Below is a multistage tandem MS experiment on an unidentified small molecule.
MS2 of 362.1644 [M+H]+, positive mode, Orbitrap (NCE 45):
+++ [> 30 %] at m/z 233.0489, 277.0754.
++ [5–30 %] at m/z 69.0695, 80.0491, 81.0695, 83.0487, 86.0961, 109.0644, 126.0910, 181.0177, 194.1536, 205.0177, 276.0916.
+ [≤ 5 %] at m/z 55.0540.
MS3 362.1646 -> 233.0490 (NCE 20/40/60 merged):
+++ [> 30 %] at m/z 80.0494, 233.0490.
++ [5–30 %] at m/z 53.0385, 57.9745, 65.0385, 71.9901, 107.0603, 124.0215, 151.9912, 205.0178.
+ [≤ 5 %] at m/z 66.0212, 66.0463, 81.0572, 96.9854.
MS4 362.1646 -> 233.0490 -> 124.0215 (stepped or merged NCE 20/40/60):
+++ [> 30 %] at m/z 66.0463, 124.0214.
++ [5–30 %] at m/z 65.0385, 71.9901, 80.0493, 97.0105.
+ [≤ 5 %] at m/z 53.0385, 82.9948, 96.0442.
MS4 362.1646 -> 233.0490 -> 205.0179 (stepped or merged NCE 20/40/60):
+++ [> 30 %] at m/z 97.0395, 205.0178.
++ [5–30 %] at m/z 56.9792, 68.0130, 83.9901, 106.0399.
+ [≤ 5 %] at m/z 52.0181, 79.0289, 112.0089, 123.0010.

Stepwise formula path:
C17H24N5O2S+ -(C7H15NO)-> C10H9N4OS+ -(C2H4)-> C8H5N4OS+
Formula: C17H23N5O2S
Smiles: O=C(CC1CCN(c2nnc(-c3ccon3)s2)CC1)NC1CCCC1
Name: N-cyclopentyl-2-{1-[5-(1,2-oxazol-3-yl)-1,3,4-thiadiazol-2-yl]piperidin-4-yl}acetamide
